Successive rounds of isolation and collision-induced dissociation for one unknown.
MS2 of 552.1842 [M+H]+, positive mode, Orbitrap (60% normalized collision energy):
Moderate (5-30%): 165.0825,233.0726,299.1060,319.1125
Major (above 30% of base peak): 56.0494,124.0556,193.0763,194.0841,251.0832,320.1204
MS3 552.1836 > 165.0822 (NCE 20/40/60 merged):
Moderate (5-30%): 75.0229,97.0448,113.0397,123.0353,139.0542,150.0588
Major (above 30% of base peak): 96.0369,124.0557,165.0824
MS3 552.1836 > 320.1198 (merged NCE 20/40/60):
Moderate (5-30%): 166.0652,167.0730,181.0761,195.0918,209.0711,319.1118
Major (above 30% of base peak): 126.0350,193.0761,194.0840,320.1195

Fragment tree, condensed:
C31H24F2N5O3+ -(C22H14FN3O3)-> C9H10FN2+
C31H24F2N5O3+ -(C12H9FN2O2)-> C19H15FN3O+
Question: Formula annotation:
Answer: C31H23F2N5O3
Question: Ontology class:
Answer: Benzenoids > Benzene and substituted derivatives > Anilides
Question: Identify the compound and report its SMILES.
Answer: c1cc(F)ccc1-n1c(=O)c(C(=O)Nc2ccc(Oc3ccnc4[nH]cc(-c5ccccc5)c34)c(F)c2)c(C)n1C
